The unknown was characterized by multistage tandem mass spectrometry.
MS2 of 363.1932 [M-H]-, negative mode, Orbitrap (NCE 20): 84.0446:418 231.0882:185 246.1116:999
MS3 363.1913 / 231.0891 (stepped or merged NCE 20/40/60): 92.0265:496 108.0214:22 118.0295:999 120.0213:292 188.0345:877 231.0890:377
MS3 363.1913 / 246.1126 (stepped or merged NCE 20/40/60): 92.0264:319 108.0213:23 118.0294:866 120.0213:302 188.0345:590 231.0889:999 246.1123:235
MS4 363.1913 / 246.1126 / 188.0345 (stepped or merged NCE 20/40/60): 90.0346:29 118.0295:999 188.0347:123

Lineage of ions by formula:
C19H27N2O5-, minus C6H14NO2 gives C13H13NO3-
C19H27N2O5-, minus C5H11NO2 gives C14H16NO3-, minus C4H10 gives C10H6NO3-
formula: C19H28N2O5
smiles: COC(=O)CCCNC(=O)C(CC(C)C)NC(=O)c1ccc(OC)cc1
